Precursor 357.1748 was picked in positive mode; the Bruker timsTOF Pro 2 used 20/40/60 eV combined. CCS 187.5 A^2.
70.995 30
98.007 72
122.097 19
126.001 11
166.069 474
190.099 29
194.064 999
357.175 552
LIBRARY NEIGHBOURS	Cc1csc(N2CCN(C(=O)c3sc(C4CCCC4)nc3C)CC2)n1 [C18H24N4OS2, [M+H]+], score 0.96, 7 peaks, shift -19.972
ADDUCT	[M+H]+
FORMULA	C19H24N4OS
PRECURSOR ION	C19H25N4OS+
NAME	1-(2-cyclopentyl-4-methyl-1,3-thiazole-5-carbonyl)-4-(pyridin-2-yl)piperazine
SMILES	s1c(C2CCCC2)nc(C)c1C(=O)N1CCN(c2ccccn2)CC1
